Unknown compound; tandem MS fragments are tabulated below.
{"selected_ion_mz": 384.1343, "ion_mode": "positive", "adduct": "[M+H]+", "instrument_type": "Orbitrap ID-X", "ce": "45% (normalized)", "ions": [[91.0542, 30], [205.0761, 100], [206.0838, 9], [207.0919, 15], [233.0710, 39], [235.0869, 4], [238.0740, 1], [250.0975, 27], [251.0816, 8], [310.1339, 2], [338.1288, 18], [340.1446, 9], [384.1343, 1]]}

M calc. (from [M+H]+): 384.1343 - 1.0073 = 383.1270 Da
At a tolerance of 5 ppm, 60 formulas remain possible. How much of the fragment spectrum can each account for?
C23H17N3O3 +0.1 ppm, 100%
C16H22F4NO3P -0.8 ppm, 100%
C13H15F2N9O3 +1.1 ppm, 100%
Parsimony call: C23H17N3O3 (+0.1 ppm, RDBE 17) beats C13H15F2N9O3, which covers the fragments equally but needs more heteroatom kinds.
The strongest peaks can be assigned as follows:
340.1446 C22H18N3O+, loss of carbon dioxide (CO2)
338.1288 C22H16N3O+, loss of formic acid (or H2O + CO) (CH2O2)
250.0975 C15H12N3O+, loss of C8H6O2
235.0869 C15H11N2O+, loss of C8H7NO2
233.0710 C15H9N2O+, loss of C8H9NO2
207.0919 C14H11N2+, loss of C9H7NO3
206.0838 C14H10N2+, loss of C9H8NO3
205.0761 C14H9N2+, loss of C9H9NO3
91.0542 C7H7+, loss of C16H11N3O3; benzyl/tropylium
Here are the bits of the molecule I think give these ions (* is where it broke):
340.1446 *C(NC(=O)c1cc(-c2ccccn2)nc2ccccc12)c1ccccc1
338.1288 *C(NC(=O)c1cc(-c2ccccn2)nc2ccccc12)c1ccccc1
250.0975 *NC(=O)c1cc(-c2ccccn2)nc2ccccc12
235.0869 *C(=O)c1cc(-c2ccccn2)nc2ccccc12
The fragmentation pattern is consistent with O=C(NC(C(=O)O)c1ccccc1)c1cc(-c2ccccn2)nc2ccccc12, formula C23H17N3O3.
